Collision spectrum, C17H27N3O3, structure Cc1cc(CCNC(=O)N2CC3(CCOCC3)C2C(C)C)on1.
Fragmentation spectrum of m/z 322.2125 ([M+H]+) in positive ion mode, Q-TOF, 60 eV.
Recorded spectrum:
110.0611 999 C6H8NO+
153.0667 916 C7H9N2O2+
97.0531 470 C5H7NO+
82.0298 226 C4H4NO+
83.0613 225 C4H7N2+
81.0707 207 C6H9+
91.0555 206 C7H7+
77.0396 206 C6H5+
79.0549 153 C6H7+
94.0294 136 C5H4NO+
95.0858 120 C7H11+
93.0704 119 C7H9+
Collision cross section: 176.8
